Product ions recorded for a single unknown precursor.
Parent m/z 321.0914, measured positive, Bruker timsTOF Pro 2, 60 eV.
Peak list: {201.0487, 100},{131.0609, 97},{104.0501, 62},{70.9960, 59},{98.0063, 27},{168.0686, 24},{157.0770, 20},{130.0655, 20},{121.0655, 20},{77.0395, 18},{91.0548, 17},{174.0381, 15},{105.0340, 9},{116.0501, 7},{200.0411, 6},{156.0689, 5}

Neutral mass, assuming [M+H]+: 321.0914 - 1.0073 = 320.0841 Da.
Taking C15H16N2O4S from the 79 candidates at 10 ppm (+3.3 ppm error, RDBE 9).
Product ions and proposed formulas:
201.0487 C11H9N2S+, loss of C4H8O4
121.0655 C8H9O+, loss of C7H8N2O3S
105.0340 C7H5O+, loss of C8H12N2O3S
104.0501 C7H6N+, loss of C8H11NO4S
98.0063 C4H4NS+, loss of C11H13NO4
91.0548 C7H7+, loss of C8H10N2O4S; benzyl/tropylium
77.0395 C6H5+, loss of C9H12N2O4S; phenyl
Match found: C15H16N2O4S / c1(C(OC)C(=O)Nc2nc(CC(=O)OC)cs2)ccccc1
